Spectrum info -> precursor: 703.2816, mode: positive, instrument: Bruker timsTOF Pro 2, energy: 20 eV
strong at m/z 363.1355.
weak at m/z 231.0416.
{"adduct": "[2M+Na]+", "formula": "C16H24N2O4S", "smiles": "Cc1cccc(C(C)(C)NS(=O)(=O)N2CCC(C(=O)O)CC2)c1"}
